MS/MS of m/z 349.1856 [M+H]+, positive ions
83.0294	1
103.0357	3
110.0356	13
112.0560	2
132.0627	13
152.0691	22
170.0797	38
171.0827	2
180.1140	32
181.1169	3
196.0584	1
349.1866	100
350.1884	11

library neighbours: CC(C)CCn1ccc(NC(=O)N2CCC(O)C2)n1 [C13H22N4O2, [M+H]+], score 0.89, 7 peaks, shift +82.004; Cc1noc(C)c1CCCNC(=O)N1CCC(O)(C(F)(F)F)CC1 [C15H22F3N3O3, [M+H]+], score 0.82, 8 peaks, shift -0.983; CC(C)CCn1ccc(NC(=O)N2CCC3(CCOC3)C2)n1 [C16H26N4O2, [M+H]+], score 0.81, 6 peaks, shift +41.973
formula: C15H23F3N4O2
precursor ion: C15H24F3N4O2+
name: 4-hydroxy-N-[1-(3-methylbutyl)-1H-pyrazol-3-yl]-4-(trifluoromethyl)piperidine-1-carboxamide
smiles: CC(C)CCn1ccc(NC(=O)N2CCC(O)(C(F)(F)F)CC2)n1
instrument: Bruker timsTOF Pro 2
collision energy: 20/40/60 eV combined
ccs: 185.1
